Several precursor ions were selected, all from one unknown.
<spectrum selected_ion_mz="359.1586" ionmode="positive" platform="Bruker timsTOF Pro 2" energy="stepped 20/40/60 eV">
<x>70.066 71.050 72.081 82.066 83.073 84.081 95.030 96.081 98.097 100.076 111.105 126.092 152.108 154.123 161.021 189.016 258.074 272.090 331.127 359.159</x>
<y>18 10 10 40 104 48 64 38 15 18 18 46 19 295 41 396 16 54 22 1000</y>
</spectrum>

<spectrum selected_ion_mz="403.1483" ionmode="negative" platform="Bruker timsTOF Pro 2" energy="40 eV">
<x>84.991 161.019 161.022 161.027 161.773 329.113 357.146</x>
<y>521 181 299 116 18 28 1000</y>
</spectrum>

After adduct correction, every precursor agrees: 358.1513 from 359.1586 as [M+H]+, 358.1501 from 403.1483 as [M+HCOO]-.
Give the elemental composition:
C17H21F3N2O3
What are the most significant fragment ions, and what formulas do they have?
from the [M+H]+ precursor, 272.090 C13H13F3NO2+, 189.016 C8H4F3O2+, 154.123 C9H16NO+, 84.081 C5H10N+, 83.073 C5H9N+
Structure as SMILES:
O=C(NC1CCN(C2CCOC2)CC1)c1ccc(OC(F)(F)F)cc1
